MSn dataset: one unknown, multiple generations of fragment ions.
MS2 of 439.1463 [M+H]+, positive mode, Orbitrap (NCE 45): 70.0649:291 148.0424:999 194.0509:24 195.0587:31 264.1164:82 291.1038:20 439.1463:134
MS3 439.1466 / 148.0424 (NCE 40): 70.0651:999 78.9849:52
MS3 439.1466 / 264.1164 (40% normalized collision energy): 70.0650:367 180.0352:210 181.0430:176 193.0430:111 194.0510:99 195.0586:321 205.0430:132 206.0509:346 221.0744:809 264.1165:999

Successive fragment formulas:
C19H27N4O4S2+, minus C14H17N3O2S gives C5H10NO2S+
C19H27N4O4S2+, minus C6H9NO3S gives C13H18N3OS+
Question: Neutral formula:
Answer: C19H26N4O4S2
Question: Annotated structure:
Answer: C1(C(=O)N2CCN(c3nc4c(OC)ccc(C)c4s3)CC2)CCCN1S(C)(=O)=O
